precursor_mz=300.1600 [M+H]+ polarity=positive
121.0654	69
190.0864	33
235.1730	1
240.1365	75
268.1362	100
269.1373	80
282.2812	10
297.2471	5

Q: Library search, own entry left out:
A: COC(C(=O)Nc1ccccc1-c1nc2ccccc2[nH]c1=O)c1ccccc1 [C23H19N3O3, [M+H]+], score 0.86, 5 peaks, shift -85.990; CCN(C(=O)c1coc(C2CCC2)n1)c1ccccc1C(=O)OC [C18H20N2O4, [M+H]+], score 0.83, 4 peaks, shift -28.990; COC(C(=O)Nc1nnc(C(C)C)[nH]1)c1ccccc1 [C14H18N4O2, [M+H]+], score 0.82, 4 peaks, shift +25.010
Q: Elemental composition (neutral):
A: C18H21NO3
Q: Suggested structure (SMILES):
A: O(CCC)c1ccccc1NC(=O)C(OC)c1ccccc1
Q: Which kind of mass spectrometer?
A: Bruker timsTOF Pro 2
Q: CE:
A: 20 eV
Q: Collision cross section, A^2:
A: 250.3
